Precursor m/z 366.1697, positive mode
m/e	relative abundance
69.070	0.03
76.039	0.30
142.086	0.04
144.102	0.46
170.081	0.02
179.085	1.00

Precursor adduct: [M+H]+. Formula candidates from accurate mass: C22H23NO4 (-0.8 ppm), C12H27ClF3N5S (-1.0 ppm), C15H23N7O2S (-2.7 ppm), C12H25Cl2N9 (+3.9 ppm); 33 CHNOPSFCl formulas within 5 ppm. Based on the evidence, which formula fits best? C22H23NO4. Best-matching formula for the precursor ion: C22H24NO4+. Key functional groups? carboxylic acid; carbamate; benzene ring. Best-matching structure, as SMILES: C(=O)(O)CN(C(=O)OCC1c2ccccc2-c2ccccc21)C1CCCC1. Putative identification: N-Fmoc-N-cyclopentylglycine. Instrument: Orbitrap ID-X. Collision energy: NCE 20%.
